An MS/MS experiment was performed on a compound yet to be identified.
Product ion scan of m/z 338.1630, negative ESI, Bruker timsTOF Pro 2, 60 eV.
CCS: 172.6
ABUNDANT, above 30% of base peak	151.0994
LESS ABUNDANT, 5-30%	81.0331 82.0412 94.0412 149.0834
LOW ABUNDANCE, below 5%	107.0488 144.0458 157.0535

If [M-H]- is correct, the neutral compound is 338.1630 + 1.0073 = 339.1703 Da.
Accurate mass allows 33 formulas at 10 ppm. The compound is C18H21N5O2 (+2.2 ppm, 11 rings plus double bonds).
Identify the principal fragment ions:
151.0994 C7H11N4-, loss of C11H9NO2
149.0834 C7H9N4-, loss of C11H11NO2
94.0412 C4H4N3-, loss of C14H16N2O2
82.0412 C3H4N3-, loss of C15H16N2O2
81.0331 C5H5O-, loss of C13H15N5O
Proposed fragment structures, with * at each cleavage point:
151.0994 *N1CCCC(c2nnc[nH]2)C1
149.0834 *N1CCCC(c2nnc[nH]2)C1
82.0412 *C(*)c1nnc[nH]1
Answer: C18H21N5O2, COc1cccc2[nH]cc(CC(=O)N3CCCC(c4nnc[nH]4)C3)c12
